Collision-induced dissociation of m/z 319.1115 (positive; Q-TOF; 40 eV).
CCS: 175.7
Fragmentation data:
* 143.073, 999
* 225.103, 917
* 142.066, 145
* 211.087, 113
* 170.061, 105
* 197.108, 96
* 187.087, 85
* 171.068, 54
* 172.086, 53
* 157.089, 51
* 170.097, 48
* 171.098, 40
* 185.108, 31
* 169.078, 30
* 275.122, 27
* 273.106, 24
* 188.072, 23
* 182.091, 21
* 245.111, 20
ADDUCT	[M+H]+
FORMULA	C16H18N2O3S
GROUPS	carboxylic acid; amide; thioether; benzene ring; pyridine
SMILES	CSCCC(NC(=O)c1cc(C)nc2ccccc12)C(=O)O
